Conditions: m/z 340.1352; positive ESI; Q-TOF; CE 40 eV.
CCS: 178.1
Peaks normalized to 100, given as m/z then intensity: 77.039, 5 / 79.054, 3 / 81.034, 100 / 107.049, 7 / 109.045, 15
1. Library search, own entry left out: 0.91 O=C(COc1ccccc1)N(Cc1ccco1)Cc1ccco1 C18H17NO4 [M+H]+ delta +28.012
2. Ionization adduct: [M+H]+
3. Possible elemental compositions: C20H18FNO3 (+2.5 ppm), C17H22FNO3S (-7.4 ppm), C15H16F3N5O (-8.2 ppm), C10H22N5O6P (-8.4 ppm), C13H23F2N3OS2 (+8.4 ppm); 55 CHNOPSFCl formulas within 10 ppm
4. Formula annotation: C20H18FNO3
5. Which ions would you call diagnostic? 109.045 = fluorobenzyl, 77.039 = phenyl
6. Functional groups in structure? amide, benzene ring, furan, aryl fluoride
7. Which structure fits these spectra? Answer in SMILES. O=C(COc1ccccc1)N(Cc1ccco1)Cc1ccccc1F
8. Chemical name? N-[(2-fluorophenyl)methyl]-N-[(furan-2-yl)methyl]-2-phenoxyacetamide
